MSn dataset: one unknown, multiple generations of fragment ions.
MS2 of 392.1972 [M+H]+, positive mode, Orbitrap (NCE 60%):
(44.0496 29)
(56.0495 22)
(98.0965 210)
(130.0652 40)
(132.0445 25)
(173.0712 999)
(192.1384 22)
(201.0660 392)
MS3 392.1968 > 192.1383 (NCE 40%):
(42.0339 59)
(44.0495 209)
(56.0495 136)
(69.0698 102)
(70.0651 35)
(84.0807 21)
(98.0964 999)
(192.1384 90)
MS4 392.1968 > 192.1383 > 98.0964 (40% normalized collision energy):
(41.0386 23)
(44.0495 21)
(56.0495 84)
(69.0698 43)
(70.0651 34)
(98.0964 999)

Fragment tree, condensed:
C23H26N3O3+ -(C11H8N2O2)-> C12H18NO+ -(C6H6O)-> C6H12N+
- State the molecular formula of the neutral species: C23H25N3O3
- Annotated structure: O=C(CCc1nc2ccccc2c(=O)[nH]1)N1CCC(COc2ccccc2)CC1
- Which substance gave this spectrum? 2-{3-oxo-3-[4-(phenoxymethyl)piperidin-1-yl]propyl}-3,4-dihydroquinazolin-4-one
